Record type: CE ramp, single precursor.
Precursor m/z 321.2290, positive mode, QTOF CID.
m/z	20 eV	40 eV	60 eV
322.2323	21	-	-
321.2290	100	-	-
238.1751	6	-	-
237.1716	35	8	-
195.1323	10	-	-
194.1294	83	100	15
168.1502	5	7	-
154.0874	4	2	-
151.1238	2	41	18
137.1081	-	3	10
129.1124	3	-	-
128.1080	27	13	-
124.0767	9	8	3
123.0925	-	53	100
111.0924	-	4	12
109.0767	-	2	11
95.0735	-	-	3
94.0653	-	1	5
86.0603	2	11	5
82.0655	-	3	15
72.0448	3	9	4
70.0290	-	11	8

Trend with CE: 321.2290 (C17H29N4O2+) dominant early, 123.0925 (C7H11N2+) dominant late.
Question: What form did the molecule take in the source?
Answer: [M+H]+
Question: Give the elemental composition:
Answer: C17H28N4O2
Question: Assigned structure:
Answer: Cc1nn(C)c(C)c1CCCNC(=O)N1CCOCC1C1CC1
